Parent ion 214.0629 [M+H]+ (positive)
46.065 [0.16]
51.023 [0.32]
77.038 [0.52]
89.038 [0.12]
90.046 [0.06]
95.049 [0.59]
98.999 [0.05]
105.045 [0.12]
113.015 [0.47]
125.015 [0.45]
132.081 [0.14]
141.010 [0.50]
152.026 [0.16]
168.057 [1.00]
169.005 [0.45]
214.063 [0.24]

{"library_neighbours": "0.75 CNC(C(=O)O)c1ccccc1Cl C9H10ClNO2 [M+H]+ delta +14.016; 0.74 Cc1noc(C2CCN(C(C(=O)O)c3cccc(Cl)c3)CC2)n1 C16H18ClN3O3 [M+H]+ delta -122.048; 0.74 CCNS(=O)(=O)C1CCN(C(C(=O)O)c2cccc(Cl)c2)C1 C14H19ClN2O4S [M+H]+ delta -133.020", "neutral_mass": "213.0557", "candidate_formulas": "C10H12ClNO2 (-0.2 ppm), C9H12NO3P (+0.7 ppm), C5H9F2N3O4 (-2.3 ppm), C6H10F3N3S (+4.1 ppm), C6H13FNO4P (-4.7 ppm); 7 CHNOPSFCl formulas within 5 ppm", "formula": "C10H12ClNO2", "fragments": "169.005 C8H6ClO2+, 168.057 C9H11ClN+, 152.026 C8H7ClN+, 141.010 C7H6ClO+, 125.015 C7H6Cl+, 113.015 C6H6Cl+, 77.038 C6H5+, 46.065 C2H8N+", "neutral_losses": "C2H7N (dimethylamine or ethylamine) to 169.005, CH2O2 (formic acid (or H2O + CO)) to 168.057", "smiles": "CN(C)C(C(=O)O)c1ccccc1Cl", "instrument": "Orbitrap ID-X, MSn scans merged into one pseudo-MS2", "collision_energy": "NCE 20/30/40/60 merged"}
